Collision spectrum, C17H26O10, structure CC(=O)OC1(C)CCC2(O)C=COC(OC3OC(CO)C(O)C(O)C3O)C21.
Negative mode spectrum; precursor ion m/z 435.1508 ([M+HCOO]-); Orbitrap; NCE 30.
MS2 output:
**abundant, above 30% of base peak** 44.9977 [CHO2-]
**less abundant, 5-30%** 59.0132 [C2H3O2-]
**low abundance, below 5%** 89.0238 [C3H5O3-]; 123.0445 [C7H7O2-]; 149.0600 [C9H9O2-]; 179.0551 [C6H11O6-]
